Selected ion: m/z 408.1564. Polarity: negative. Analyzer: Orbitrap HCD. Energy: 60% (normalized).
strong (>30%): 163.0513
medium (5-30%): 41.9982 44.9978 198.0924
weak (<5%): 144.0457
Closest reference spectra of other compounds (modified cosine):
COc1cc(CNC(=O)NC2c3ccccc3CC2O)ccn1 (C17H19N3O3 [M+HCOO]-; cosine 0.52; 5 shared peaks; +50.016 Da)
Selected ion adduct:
[M+HCOO]-
neutral_monoisotopic_mass:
363.1583
Formula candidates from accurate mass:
C21H21N3O3 (-0.3 ppm), C13H25N5O5S (+1.5 ppm), C18H22FN3O4 (-3.4 ppm); 32 CHNOPSFCl formulas within 5 ppm
Formula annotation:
C21H21N3O3
Major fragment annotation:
198.0924 C13H12NO-, 163.0513 C8H7N2O2-, 41.9982 CNO-
Identify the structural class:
Organoheterocyclic compounds > Piperazinoazepines
NP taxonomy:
Alkaloids > Anthranilic acid alkaloids
Compound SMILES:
CC1(C)C=CN2C(=O)C3=CCCN3C(=O)C2CC12Nc1ccccc1C2=O
Compound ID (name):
Austamide
Known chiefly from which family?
Trichocomaceae
